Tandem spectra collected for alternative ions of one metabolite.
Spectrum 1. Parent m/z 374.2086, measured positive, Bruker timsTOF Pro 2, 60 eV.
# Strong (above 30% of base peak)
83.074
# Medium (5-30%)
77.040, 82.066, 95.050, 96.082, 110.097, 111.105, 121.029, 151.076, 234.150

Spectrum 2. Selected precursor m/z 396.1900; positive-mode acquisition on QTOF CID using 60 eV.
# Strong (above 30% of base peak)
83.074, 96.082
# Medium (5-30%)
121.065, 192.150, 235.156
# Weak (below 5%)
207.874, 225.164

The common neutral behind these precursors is 373.2013 from 374.2086 as [M+H]+; 373.2008 from 396.1900 as [M+Na]+.
Question: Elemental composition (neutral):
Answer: C20H27N3O4
Question: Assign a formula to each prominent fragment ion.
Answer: from the [M+Na]+ precursor, 235.156 C14H21NO2+; 192.150 C11H18N3+; 121.065 C8H9O+; 96.082 C6H10N+; 83.074 C5H9N+
Question: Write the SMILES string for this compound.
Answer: COc1ccccc1OCCN1CCCCC1c1nnc(C2CCCO2)o1
